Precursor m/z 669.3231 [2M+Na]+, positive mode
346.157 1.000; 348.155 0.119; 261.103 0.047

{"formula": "C16H25N3O2S", "precursor_ion": "C32H50N6NaO4S2+", "fragments": "261.103 C12H18N2NaOS+", "smiles": "Cc1ccsc1CN(C)C(=O)C1CCCN1C(=O)NC(C)C", "instrument": "Bruker timsTOF Pro 2", "collision_energy": "20/40/60 eV combined", "ccs": "250.5"}
